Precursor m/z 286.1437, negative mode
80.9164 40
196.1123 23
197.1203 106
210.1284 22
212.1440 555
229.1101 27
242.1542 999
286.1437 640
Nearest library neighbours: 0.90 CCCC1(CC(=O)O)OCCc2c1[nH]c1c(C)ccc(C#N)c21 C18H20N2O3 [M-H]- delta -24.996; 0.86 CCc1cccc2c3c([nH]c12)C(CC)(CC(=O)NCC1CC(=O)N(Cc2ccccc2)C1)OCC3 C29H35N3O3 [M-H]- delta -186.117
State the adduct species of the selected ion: [M-H]-
So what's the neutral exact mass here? 287.1521
Elemental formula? C17H21NO3
Fragment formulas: 242.1542 C16H20NO-; 212.1440 C15H18N-; 197.1203 C14H15N-
Based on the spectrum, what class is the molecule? Organoheterocyclic compounds > Indoles and derivatives > Indolyl carboxylic acids and derivatives
What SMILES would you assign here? CCc1cccc2c3c([nH]c12)C(CC)(CC(=O)O)OCC3
Record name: etodolac
MS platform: Orbitrap ID-X
Collision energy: merged NCE 20/30/60
